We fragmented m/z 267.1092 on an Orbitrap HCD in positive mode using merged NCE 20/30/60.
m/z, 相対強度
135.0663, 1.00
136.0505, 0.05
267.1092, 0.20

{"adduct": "[M+H]+", "candidate_formulas": "C11H14N4O4 (+1.6 ppm), C11H22O3S2 (+3.3 ppm), C12H10N8 (-3.5 ppm), C9H19N2O5P (-4.6 ppm); 8 CHNOPSFCl formulas within 5 ppm", "formula": "C11H14N4O4", "precursor_ion": "C11H15N4O4+", "fragments": "135.0663 C6H7N4+", "name": "(2R,3S,4R,5R)-2-(hydroxymethyl)-5-(4-imino-5H-imidazo[4,5-c]pyridin-1-yl)oxolane-3,4-diol", "smiles": "Nc1nccc2c1ncn2C1OC(CO)C(O)C1O"}
